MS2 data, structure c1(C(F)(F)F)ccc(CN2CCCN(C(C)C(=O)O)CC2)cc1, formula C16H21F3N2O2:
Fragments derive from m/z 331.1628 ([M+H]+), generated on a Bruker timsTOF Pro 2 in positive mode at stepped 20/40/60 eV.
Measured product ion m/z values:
strong (>30%): 159.043 [C8H6F3+] 331.164 [C16H22F3N2O2+]
medium (5-30%): 102.092 [C5H12NO+] 109.046 130.087 [C6H12NO2+] 202.084 [C10H11F3N+] 216.100 [C11H13F3N+] 285.157 [C15H20F3N2+]
weak (<5%): 70.065 [C4H8N+] 72.081 [C4H10N+] 84.081 [C5H10N+] 98.097 [C6H12N+] 116.071 [C5H10NO2+] 127.124 [C7H15N2+] 228.099 [C12H13F3N+]
